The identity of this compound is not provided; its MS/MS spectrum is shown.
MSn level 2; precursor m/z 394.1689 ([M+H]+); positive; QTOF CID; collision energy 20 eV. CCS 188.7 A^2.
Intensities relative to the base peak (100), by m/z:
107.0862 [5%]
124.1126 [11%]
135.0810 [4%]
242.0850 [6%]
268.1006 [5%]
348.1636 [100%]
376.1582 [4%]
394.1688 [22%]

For [M+H]+ the neutral molecule weighs 394.1689 - 1.0073 = 393.1616.
Mass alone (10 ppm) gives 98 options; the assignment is C20H27NO5S, error +1.6 ppm, RDBE 8.
What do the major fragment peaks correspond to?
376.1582 C20H26NO4S+, loss of water (H2O)
348.1636 C19H26NO3S+, loss of formic acid (or H2O + CO) (CH2O2)
268.1006 C13H18NO3S+, loss of C7H10O2
242.0850 C11H16NO3S+, loss of C9H12O2
135.0810 C9H11O+, loss of C11H17NO4S
124.1126 C8H14N+, loss of C12H14O5S
107.0862 C8H11+, loss of C12H17NO5S
Putative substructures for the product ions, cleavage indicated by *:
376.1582 *C(=O)C1CC2CCCCC2N1C(=O)CS(=O)(=O)CCCc1ccccc1
348.1636 *C1CC2CCCCC2N1C(=O)CS(=O)(=O)CCCc1ccccc1
268.1006 *CCCS(=O)(=O)CC(=O)N1C(*)CC2CCCCC21
242.0850 *CS(=O)(=O)CC(=O)N1C(*)CC2CCCCC21
Result: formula C20H27NO5S, SMILES O=C(O)C1CC2CCCCC2N1C(=O)CS(=O)(=O)CCCc1ccccc1
